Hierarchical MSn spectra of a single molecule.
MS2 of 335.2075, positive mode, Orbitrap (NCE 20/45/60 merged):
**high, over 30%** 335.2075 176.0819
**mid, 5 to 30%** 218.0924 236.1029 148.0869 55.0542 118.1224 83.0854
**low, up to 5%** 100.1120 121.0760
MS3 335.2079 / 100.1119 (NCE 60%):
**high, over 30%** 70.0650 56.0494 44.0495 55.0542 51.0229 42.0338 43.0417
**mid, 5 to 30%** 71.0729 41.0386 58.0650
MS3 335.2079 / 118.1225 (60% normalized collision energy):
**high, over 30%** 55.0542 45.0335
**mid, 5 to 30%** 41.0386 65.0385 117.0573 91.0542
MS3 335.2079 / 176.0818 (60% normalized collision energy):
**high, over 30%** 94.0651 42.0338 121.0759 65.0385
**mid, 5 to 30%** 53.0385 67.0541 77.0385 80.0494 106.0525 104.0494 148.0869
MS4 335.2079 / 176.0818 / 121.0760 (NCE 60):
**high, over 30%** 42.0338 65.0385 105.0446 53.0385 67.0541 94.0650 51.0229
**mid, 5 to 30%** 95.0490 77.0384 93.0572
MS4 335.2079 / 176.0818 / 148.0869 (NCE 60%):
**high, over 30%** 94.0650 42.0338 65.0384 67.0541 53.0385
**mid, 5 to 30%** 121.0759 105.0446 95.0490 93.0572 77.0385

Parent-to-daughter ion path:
C17H27N4O3+, minus C11H13N3O3 gives C6H14N+
C17H27N4O3+, minus C11H11N3O2 gives C6H16NO+
C17H27N4O3+, minus C8H17NO2 gives C9H10N3O+, minus C2HNO gives C7H9N2+
C17H27N4O3+, minus C8H17NO2 gives C9H10N3O+, minus CO gives C8H10N3+
1. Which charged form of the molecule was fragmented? [M+H]+
2. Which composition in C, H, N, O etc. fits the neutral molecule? C17H26N4O3
3. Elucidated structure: c12cc(=O)[nH]n1c(C)c(CCC(=O)NC(CO)C(C)CC)c(C)n2
